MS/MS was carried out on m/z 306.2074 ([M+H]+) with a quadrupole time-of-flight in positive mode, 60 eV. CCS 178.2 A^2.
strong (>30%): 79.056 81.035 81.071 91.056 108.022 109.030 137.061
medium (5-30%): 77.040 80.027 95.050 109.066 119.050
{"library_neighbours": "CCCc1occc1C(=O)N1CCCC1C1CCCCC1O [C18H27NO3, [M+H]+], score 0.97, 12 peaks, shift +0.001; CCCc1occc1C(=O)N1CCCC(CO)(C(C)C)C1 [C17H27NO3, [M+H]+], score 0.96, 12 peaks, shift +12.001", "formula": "C18H27NO3", "smiles": "CCCc1occc1C(=O)N1CCC(OC2CCCC2)CC1", "name": "4-(cyclopentyloxy)-1-(2-propylfuran-3-carbonyl)piperidine"}
